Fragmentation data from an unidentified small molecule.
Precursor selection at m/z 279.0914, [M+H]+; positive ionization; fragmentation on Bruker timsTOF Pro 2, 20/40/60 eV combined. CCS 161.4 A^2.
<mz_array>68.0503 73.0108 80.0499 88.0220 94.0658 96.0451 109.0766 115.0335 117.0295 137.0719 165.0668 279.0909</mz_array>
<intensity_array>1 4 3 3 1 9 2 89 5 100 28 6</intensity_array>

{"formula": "C12H14N4O2S", "smiles": "Cc1csc(NC(=O)Cc2c(C)nc(C)[nH]c2=O)n1"}
